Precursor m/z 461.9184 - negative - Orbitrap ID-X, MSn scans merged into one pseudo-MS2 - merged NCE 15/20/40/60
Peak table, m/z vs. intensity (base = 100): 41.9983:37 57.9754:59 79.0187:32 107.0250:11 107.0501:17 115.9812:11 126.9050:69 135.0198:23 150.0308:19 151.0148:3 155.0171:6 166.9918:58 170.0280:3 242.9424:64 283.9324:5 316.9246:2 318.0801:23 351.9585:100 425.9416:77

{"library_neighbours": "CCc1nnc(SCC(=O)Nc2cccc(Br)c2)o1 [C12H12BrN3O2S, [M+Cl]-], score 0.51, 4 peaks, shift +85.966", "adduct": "[M+Cl]-", "neutral_mass": "426.9488", "formula": "C14H10IN3O3S", "fragments": "425.9416 C14H9IN3O3S-; 166.9918 C6H3N2O2S-; 135.0198 C6H3N2O2-; 126.9050 I-; 107.0250 C5H3N2O-; 57.9754 CNS-; 41.9983 CNO-", "smiles": "O=C(CSc1nnc(-c2ccco2)o1)Nc1ccc(I)cc1"}
